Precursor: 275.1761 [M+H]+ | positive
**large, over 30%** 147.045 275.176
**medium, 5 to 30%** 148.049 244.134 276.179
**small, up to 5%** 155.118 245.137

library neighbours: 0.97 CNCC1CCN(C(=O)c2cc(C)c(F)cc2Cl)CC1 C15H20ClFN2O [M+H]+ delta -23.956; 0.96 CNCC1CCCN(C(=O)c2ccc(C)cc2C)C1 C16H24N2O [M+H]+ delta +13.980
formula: C16H22N2O2
precursor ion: C16H23N2O2+
fragments: 244.134 C15H18NO2+, 147.045 C9H7O2+
neutral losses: CH5N (methylamine) to 244.134
smiles: CNCC1CCCN(C(=O)c2ccc3c(c2)CCO3)C1
instrument: Bruker timsTOF Pro 2
collision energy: 20 eV
ccs: 167.4
